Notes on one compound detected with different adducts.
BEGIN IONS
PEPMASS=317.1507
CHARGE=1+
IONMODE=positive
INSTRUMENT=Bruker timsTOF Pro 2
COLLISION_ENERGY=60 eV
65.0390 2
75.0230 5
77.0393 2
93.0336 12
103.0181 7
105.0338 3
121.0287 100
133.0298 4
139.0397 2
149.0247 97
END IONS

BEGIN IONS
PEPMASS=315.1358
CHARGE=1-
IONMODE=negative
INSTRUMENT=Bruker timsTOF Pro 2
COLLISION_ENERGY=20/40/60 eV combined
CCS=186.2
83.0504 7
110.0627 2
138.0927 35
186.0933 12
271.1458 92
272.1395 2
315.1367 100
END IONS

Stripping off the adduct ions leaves 316.1434 from 317.1507 as [M+H]+, 316.1431 from 315.1358 as [M-H]-.
- What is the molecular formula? C17H20N2O4
- Major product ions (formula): from the [M+H]+ precursor, 149.0247 C8H5O3+; 121.0287 C7H5O2+; 103.0181 C7H3O+; 93.0336 C6H5O+; 75.0230 C6H3+
- Write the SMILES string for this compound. O=C(O)c1cccc(C(=O)N2CCC(NC(=O)C3CC3)CC2)c1
